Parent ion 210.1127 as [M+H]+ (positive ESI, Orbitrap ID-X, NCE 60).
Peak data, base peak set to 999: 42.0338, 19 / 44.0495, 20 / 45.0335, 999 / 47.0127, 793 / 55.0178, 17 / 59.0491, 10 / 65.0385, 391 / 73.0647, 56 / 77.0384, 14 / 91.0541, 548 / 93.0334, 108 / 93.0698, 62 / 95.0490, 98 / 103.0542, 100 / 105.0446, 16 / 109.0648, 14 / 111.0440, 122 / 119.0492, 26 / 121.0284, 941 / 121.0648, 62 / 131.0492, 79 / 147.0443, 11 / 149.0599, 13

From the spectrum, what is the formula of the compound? C11H15NO3
Structure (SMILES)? CCOCCOc1ccccc1C(N)=O
Known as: Etosalamide
